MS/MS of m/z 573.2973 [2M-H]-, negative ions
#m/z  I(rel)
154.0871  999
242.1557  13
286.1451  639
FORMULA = C17H21NO3
NAME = 2-[2-(2-methylphenyl)acetyl]-2-azaspiro[3.4]octane-1-carboxylic acid
SMILES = Cc1ccccc1CC(=O)N1CC2(CCCC2)C1C(=O)O
INSTRUMENT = Bruker timsTOF Pro 2
COLLISION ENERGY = 40 eV
CCS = 238.9
